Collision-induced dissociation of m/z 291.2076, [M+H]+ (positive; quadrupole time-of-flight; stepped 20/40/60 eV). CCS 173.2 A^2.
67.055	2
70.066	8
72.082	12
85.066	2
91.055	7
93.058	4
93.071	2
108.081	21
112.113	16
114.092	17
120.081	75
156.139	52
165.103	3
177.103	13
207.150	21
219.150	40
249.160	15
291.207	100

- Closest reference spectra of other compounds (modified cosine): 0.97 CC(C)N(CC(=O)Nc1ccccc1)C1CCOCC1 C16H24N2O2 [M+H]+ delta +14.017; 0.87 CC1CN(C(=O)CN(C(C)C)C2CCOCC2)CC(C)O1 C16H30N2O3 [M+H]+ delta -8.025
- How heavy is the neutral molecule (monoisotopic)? 290.1994
- Formulas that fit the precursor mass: C14H27FN2O3 (-0.9 ppm), C15H31O3P (-2.6 ppm), C17H26N2O2 (+3.1 ppm); 9 CHNOPSFCl formulas within 10 ppm
- What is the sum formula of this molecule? C17H26N2O2
- Major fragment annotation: 249.160 C14H21N2O2+; 219.150 C13H19N2O+; 207.150 C12H19N2O+; 156.139 C9H18NO+; 120.081 C8H10N+; 114.092 C6H12NO+; 112.113 C7H14N+; 108.081 C7H10N+
- Which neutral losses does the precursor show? C3H6 (propene) to 249.160
- Sum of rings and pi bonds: 6
- Predicted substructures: amide; tertiary amine; benzene ring
- What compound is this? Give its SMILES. Cc1ccc(NC(=O)CN(C(C)C)C2CCOCC2)cc1
